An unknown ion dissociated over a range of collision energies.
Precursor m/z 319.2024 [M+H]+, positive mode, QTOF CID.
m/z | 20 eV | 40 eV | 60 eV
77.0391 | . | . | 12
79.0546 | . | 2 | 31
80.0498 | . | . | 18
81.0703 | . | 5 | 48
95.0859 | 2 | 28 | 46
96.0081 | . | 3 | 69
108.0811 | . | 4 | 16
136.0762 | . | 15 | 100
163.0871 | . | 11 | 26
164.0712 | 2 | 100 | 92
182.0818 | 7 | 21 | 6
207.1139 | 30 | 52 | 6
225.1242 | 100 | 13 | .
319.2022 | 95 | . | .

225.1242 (C11H17N2O3+) rules the low-energy spectrum, and 136.0762 (C8H10NO+) rules the high-energy one.
{"formula": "C18H26N2O3", "smiles": "O=C(c1coc(C2CCCC2)n1)N1CCOC2(CCCCC2)C1"}
